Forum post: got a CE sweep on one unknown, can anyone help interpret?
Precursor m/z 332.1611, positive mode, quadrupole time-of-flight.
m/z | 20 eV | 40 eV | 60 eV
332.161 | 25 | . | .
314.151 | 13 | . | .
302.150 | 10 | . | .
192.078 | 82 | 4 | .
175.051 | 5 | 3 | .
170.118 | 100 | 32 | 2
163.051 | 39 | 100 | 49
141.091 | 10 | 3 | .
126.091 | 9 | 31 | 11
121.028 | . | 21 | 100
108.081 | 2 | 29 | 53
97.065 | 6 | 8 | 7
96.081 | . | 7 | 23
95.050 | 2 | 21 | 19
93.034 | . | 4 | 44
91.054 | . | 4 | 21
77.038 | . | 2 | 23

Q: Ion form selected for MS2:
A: [M+H]+
Q: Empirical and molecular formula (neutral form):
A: C17H21N3O4
Q: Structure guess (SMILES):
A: Oc1cccc(-c2nnc(CNC3CCOC34CCOCC4)o2)c1
